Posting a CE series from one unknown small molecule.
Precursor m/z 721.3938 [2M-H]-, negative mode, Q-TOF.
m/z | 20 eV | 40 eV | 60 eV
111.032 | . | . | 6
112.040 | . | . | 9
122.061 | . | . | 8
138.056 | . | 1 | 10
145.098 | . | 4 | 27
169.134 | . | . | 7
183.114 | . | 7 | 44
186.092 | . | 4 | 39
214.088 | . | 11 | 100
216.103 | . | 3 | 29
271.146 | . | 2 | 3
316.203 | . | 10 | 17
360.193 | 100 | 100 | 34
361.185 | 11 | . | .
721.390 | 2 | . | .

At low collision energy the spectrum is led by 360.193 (C19H26N3O4-); at high energy, 214.088 (C13H12NO2-) takes over.
Fragments: 360.193 C19H26N3O4-; 316.203 C18H26N3O2-; 216.103 C13H14NO2-; 214.088 C13H12NO2-; 186.092 C12H12NO-; 183.114 C9H15N2O2-; 145.098 C6H13N2O2-; 138.056 C7H8NO2-
Formula: C19H27N3O4
Smiles: c1(C)ccc(CN2CC(C(=O)N(CCN(C)C)CC(=O)O)CC2=O)cc1
Name: 2-{N-[2-(dimethylamino)ethyl]-1-{1-[(4-methylphenyl)methyl]-5-oxopyrrolidin-3-yl}formamido}acetic acid
